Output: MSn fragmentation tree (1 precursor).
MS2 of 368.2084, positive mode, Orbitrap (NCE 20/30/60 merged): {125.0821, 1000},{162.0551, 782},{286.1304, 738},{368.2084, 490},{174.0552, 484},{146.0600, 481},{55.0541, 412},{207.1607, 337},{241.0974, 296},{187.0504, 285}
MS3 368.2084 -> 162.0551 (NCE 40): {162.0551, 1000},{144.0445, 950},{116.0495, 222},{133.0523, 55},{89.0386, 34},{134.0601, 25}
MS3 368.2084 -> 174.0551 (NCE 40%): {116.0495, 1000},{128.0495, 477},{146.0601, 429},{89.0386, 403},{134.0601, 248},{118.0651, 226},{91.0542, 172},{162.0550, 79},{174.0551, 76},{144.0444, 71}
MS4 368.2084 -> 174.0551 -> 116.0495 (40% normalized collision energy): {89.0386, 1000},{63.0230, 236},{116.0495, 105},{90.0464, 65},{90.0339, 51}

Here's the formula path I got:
C20H26N5O2+ -(C11H18N4)-> C9H8NO2+
C20H26N5O2+ -(C10H18N4)-> C10H8NO2+ -(C2H2O2)-> C8H6N+
In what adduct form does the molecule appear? [M+H]+
MolecularFormula: C20H25N5O2
Propose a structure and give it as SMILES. c12ccc(OCCCCc3nnnn3C3CCCCC3)cc1ccc(=O)[nH]2
Common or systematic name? 3,4-Dehydro Cilostazol
